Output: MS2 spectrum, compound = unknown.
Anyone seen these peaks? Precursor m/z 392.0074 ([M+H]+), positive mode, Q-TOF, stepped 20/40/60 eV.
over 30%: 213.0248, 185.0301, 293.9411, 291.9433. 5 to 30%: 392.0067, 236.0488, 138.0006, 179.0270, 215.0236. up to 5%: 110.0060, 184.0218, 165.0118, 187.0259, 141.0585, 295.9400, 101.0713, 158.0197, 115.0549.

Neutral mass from [M+H]+: 392.0074 - 1.0073 = 391.0001 Da.
Allowing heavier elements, C16H14BrN3O2S fits at +2.8 ppm (RDBE 11).
With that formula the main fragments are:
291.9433 C12H7BrNOS+, loss of C4H8N2O
236.0488 C10H10N3O2S+, loss of C6H5Br
185.0301 C11H7NS+, loss of C5H8BrN2O2
184.0218 C11H6NS+, loss of C5H9BrN2O2
179.0270 C8H7N2OS+, loss of C8H8BrNO
138.0006 C6H4NOS+, loss of C10H11BrN2O
110.0060 C5H4NS+, loss of C11H11BrN2O2
Matched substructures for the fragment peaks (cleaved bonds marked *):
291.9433 *C(=O)c1cccnc1Sc1ccc(Br)cc1
236.0488 *Sc1ncccc1C(=O)N1CCNC(=O)C1
185.0301 *c1ccc(Sc2ncccc2*)cc1
184.0218 *c1ccc(Sc2ncccc2*)cc1
Pretty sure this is O=C1CN(C(=O)c2cccnc2Sc2ccc(Br)cc2)CCN1 - formula checks out as C16H14BrN3O2S.
